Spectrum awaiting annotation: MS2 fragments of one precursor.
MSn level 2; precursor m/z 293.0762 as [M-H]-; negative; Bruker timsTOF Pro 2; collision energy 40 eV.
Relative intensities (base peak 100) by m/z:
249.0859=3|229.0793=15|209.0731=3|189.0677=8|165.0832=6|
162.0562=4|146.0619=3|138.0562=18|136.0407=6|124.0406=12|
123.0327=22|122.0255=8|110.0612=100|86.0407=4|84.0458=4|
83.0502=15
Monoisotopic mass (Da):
294.0827
Precursor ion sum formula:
C11H12F3N2O4-
Which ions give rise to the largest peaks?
229.0793 C10H11F2N2O2-; 138.0562 C7H8NO2-; 123.0327 C6H5NO2-; 110.0612 C6H8NO-; 83.0502 C5H7O-
Peak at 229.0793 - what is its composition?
C10H11F2N2O2-
Loss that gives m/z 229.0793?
CHFO2
State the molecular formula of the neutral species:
C11H13F3N2O4
RDBE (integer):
5
Which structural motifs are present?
carboxylic acid, amide, lactam, trifluoromethyl
Enter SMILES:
O=C1C(NC(=O)C2(C(=O)O)CC2)CCN1CC(F)(F)F
